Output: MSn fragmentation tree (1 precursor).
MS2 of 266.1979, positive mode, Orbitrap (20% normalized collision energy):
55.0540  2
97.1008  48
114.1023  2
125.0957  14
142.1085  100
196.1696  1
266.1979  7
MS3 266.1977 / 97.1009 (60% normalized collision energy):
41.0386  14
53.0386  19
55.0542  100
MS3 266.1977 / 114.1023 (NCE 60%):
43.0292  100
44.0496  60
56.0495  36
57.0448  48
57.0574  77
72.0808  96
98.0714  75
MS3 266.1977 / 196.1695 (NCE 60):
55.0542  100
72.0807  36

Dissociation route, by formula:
C13H24N5O+, minus C6H11N5O gives C7H13+
C13H24N5O+, minus CH2N4 gives C12H22NO+
1. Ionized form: [M+H]+
2. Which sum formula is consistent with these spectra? C13H23N5O
3. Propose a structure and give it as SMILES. CC(CN(C)C(=O)C1CCCC1(C)C)c1nn[nH]n1
